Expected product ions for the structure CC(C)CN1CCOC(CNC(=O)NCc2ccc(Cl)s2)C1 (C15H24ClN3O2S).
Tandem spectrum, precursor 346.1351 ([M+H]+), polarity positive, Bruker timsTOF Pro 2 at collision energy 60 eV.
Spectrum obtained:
78.9404 5
86.9996 8
88.0757 3
94.9952 5
98.0602 8
130.9722 100
156.1383 4
CCS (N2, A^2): 176.1
